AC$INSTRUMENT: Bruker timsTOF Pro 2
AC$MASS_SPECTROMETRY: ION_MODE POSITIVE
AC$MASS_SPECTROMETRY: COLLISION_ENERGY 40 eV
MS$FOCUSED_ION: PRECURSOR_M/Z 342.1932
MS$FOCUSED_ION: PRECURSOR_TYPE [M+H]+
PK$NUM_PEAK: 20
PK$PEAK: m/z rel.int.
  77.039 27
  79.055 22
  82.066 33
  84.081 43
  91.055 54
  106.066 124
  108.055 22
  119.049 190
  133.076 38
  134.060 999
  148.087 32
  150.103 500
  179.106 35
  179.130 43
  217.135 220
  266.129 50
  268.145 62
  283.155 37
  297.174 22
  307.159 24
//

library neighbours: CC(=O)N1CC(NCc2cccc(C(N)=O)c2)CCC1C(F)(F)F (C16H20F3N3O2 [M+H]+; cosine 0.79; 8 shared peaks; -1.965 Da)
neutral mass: 341.1852
formula: C18H23N5O2
precursor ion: C18H24N5O2+
fragments: 268.145 C16H18N3O+; 217.135 C13H17N2O+; 150.103 C8H12N3+; 134.060 C8H8NO+; 119.049 C8H7O+; 106.066 C7H8N+; 91.055 C7H7+; 84.081 C5H10N+
smiles: CN(Cc1cccc(C(N)=O)c1)C1CCCN(c2cnn(C)c2)C1=O
